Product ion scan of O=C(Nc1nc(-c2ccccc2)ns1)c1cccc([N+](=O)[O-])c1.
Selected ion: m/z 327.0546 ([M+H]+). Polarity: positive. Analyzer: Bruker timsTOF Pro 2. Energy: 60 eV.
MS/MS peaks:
strong (>30%): 76.0308 104.0261
medium (5-30%): 75.0234 92.0257 150.0204
weak (<5%): 96.0031 103.0416 122.0239
